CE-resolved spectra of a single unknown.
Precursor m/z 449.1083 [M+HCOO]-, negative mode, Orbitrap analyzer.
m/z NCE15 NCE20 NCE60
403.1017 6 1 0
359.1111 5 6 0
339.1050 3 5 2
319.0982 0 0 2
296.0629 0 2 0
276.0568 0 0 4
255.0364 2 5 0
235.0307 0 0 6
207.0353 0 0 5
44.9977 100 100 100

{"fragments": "44.9977 CHO2-", "formula": "C19H15F3N4O3", "name": "Tosufloxacin", "smiles": "NC1CCN(c2nc3c(cc2F)c(=O)c(C(=O)O)cn3-c2ccc(F)cc2F)C1"}
